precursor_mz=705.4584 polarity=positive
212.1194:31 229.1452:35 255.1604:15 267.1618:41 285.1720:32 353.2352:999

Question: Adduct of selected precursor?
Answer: [2M+H]+
Question: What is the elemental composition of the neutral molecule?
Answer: C21H28N4O
Question: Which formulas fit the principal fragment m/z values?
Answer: 353.2352 C21H29N4O+; 267.1618 C16H19N4+; 229.1452 C13H17N4+
Question: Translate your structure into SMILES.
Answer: c1ccc(Cc2nnc3n2CC(NC2CCOC4(CCC4)C2)CC3)cc1
Question: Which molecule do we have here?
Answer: 3-benzyl-N-{5-oxaspiro[3.5]nonan-8-yl}-5H,6H,7H,8H-[1,2,4]triazolo[4,3-a]pyridin-6-amine
Question: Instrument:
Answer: Bruker timsTOF Pro 2
Question: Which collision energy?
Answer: 20/40/60 eV combined
Question: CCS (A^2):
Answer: 286.3
